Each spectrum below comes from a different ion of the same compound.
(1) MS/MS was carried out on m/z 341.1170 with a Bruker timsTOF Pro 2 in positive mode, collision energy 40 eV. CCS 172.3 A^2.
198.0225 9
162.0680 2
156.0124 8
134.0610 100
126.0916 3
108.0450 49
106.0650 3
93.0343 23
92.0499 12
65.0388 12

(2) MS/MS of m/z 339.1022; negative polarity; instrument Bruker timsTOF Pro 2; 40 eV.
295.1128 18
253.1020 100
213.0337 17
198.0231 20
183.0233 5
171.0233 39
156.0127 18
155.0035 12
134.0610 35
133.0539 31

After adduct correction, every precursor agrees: 340.1097 from 341.1170 as [M+H]+; 340.1095 from 339.1022 as [M-H]-.
1. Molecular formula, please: C15H20N2O5S
2. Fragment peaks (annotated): from the [M+H]+ precursor, 134.0610 C8H8NO+; 108.0450 C6H6NO+; 93.0343 C6H5O+; 92.0499 C6H6N+; 65.0388 C5H5+
3. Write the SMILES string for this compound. CC(=O)Nc1ccc(S(=O)(=O)N2CCCC2CCC(=O)O)cc1
